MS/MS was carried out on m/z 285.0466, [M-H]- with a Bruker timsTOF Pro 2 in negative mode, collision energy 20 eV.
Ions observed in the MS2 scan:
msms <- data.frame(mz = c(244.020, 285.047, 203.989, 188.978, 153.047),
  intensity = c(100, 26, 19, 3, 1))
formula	C12H15ClN2O2S
smiles	CCC(CC#N)NS(=O)(=O)c1ccc(Cl)cc1C
